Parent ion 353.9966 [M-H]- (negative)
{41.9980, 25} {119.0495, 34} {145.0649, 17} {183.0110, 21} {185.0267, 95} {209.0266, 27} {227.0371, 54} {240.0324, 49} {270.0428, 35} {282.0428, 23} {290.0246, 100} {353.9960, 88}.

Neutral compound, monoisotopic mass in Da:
355.0048
Formula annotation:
C12H15Cl2NO5S
Proposed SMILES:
CS(=O)(=O)c1ccc(C(O)C(CO)NC(=O)C(Cl)Cl)cc1
Compound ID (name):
thiamphenicol
Which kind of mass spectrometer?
Orbitrap ID-X
Collision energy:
20% (normalized)
